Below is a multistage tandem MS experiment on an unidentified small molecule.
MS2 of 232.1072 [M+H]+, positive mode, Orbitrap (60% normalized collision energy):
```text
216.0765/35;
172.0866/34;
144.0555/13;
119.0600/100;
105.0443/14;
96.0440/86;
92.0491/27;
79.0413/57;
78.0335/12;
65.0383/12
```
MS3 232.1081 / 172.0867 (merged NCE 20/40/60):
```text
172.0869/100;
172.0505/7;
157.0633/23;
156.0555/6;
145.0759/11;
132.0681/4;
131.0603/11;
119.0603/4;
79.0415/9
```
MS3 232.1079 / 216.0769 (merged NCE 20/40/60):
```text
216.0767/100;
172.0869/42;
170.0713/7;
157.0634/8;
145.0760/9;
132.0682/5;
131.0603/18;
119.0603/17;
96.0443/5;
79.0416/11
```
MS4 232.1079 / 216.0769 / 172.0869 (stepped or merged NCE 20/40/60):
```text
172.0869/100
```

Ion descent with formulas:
C12H14N3O2+, minus C2H4O2 gives C10H10N3+
C12H14N3O2+, minus CH4 gives C11H10N3O2+, minus CO2 gives C10H10N3+
Give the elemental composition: C12H13N3O2. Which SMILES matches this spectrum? c1(-n2nc(C(=O)O)cc2C(C)C)ccncc1.
